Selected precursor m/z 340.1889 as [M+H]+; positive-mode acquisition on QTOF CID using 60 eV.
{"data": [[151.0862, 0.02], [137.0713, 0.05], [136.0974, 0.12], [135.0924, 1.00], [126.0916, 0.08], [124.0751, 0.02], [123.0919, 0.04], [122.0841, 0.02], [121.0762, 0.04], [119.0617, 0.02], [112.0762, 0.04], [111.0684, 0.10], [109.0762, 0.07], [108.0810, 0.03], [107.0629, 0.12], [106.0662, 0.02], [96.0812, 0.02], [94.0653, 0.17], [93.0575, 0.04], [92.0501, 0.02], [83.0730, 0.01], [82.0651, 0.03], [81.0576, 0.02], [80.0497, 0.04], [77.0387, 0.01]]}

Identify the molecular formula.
C17H21N7O
Give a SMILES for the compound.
COC1CN(Cc2ncnn2-c2ccccc2)CC1c1cn(C)nn1
